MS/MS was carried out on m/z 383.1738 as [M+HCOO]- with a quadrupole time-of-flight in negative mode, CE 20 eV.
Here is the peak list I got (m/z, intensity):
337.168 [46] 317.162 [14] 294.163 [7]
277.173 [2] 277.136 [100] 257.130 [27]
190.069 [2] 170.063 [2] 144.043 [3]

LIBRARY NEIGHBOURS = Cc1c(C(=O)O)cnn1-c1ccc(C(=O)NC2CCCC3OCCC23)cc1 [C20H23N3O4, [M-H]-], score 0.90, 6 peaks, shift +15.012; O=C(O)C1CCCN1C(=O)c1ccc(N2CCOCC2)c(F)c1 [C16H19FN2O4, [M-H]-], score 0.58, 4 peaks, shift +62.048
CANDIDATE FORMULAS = C16H23FN4O3 (+0.5 ppm), C17H27N2O3P (-1.0 ppm), C11H23F5N4O2 (+4.4 ppm), C19H30OS2 (+5.3 ppm), C16H32ClO3P (-6.4 ppm); 36 CHNOPSFCl formulas within 10 ppm
FORMULA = C16H23FN4O3
PRECURSOR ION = C17H24FN4O5-
FRAGMENTS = 337.168 C16H22FN4O3-, 317.162 C16H21N4O3-, 294.163 C15H21FN3O2-, 277.136 C15H18FN2O2-, 257.130 C15H17N2O2-
RDBE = 7
GROUPS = amide, tertiary amine, urea, benzene ring, morpholine, aryl fluoride
SMILES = NC(=O)NC(CC(=O)NCCN1CCOCC1)c1ccccc1F
